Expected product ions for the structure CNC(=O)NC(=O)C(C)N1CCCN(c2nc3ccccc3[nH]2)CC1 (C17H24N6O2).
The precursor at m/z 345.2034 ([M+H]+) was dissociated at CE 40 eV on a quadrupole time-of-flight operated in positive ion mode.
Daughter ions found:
174.1035 [100]
243.1612 [56]
200.1191 [32]
160.0881 [26]
226.1347 [15]
146.0724 [9]
84.0814 [9]
314.1619 [8]
110.0972 [8]
134.0724 [6]
186.1036 [6]
172.0883 [5]
188.1192 [4]
288.1823 [3]
162.1036 [2]
Ion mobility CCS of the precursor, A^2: 179.9
